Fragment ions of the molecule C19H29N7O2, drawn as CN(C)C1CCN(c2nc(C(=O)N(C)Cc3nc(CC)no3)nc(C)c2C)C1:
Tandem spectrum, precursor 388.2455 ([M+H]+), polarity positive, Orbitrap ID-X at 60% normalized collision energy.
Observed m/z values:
58.0650	14
70.0649	42
109.0758	15
148.0867	15
157.0758	14
162.1024	16
174.1025	43
189.1134	32
191.1290	16
203.1289	41
204.1368	100
205.1083	16
